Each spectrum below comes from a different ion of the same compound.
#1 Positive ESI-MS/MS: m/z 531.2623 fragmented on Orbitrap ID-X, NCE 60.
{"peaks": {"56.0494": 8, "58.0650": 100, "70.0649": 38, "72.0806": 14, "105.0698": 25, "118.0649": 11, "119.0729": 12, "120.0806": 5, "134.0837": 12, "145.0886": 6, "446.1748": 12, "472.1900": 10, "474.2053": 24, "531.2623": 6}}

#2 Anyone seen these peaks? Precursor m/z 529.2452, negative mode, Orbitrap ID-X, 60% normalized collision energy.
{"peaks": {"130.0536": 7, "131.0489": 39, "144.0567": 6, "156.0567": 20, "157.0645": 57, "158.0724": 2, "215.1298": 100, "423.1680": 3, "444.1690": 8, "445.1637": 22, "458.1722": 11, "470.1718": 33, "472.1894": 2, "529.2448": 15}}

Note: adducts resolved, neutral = 530.2550 from 531.2623 as [M+H]+; 530.2525 from 529.2452 as [M-H]-.
{"formula": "C31H30N8O", "fragments": "from the [M+H]+ precursor, 474.2053 C28H24N7O+, 105.0698 C8H9+, 72.0806 C4H10N+, 70.0649 C4H8N+, 58.0650 C3H8N+", "class": "Piperazines", "smiles": "Cc1cccc(C)c1-n1c(=O)c2cnc(Nc3ccc(N4CCN(C)CC4)cc3)nc2n2c3ccccc3nc12", "name": "Lck Inhibitor"}
